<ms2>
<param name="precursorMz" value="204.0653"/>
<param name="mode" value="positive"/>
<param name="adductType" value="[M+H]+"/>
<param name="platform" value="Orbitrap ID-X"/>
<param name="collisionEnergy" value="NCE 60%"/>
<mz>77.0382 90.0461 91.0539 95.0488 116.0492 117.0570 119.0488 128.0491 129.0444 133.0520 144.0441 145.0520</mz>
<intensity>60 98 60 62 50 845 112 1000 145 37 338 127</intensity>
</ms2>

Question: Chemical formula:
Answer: C11H9NO3
Question: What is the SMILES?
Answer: COc1cnc2ccccc2c1C(=O)O
Question: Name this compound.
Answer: 3-methoxyquinoline-4-carboxylic acid
